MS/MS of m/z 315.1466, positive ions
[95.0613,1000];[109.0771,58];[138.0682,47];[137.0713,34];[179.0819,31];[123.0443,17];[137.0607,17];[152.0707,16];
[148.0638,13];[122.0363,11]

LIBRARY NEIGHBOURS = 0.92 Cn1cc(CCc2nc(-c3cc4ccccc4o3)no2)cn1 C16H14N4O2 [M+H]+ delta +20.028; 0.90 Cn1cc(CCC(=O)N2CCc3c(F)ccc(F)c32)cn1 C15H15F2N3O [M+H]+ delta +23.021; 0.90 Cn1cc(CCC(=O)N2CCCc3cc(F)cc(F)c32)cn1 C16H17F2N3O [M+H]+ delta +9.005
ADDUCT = [M+H]+
NEUTRAL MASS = 314.1379
CANDIDATE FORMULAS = C14H15FN8 (-3.3 ppm), C16H18F4N2 (-4.1 ppm), C16H18N4O3 (+4.6 ppm); 41 CHNOPSFCl formulas within 10 ppm
FORMULA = C16H18N4O3
FRAGMENTS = 179.0819 C9H11N2O2+; 109.0771 C6H9N2+; 95.0613 C5H7N2+
SMILES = COc1ccc(-c2noc(CCc3cnn(C)c3)n2)c(OC)c1
INSTRUMENT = Bruker timsTOF Pro 2
COLLISION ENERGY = 40 eV
